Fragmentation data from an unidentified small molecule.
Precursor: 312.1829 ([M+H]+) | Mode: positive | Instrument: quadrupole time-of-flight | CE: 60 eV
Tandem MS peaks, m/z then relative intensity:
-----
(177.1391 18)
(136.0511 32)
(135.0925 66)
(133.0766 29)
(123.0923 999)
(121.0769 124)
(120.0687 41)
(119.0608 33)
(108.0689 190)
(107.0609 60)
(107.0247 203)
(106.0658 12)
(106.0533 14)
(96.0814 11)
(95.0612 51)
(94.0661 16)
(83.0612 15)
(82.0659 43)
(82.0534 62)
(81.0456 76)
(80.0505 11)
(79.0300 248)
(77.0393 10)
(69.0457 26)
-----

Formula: C17H21N5O
Smiles: CC1(C)CN(C(=O)c2cccnn2)C1c1nccn1CC1CC1
